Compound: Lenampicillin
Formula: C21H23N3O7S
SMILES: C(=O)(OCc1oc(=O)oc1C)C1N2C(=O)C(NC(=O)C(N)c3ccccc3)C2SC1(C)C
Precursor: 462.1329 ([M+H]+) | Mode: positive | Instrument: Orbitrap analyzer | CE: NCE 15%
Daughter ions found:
106.0650 | 88 <C7H8N+>
113.0233 | 6 <C5H5O3+>
160.0425 | 100 <C6H10NO2S+>
174.0550 | 53 <C10H8NO2+>
191.0814 | 5 <C10H11N2O2+>
192.0476 | 21 <C10H10NOS+>
211.0713 | 2 <C9H11N2O4+>
272.0583 | 30 <C11H14NO5S+>
305.0950 | 4 <C15H17N2O3S+>
333.0901 | 5 <C16H17N2O4S+>
462.1318 | 5 <C21H24N3O7S+>
